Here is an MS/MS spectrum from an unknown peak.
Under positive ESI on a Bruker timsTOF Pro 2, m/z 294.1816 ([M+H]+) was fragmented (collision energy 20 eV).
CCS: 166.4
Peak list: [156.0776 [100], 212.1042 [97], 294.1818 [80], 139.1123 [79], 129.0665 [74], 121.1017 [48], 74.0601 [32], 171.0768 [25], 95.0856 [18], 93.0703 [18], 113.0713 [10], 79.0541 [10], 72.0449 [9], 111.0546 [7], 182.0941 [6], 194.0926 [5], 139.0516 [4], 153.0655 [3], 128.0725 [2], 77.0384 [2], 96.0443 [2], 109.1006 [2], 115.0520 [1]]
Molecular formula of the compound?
C15H23N3O3
Compound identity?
3-(3,5-dimethyl-1,2-oxazol-4-yl)-1-{6-oxaspiro[4.5]decan-9-yl}urea
Q: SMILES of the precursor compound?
Cc1noc(C)c1NC(=O)NC1CCOC2(CCCC2)C1
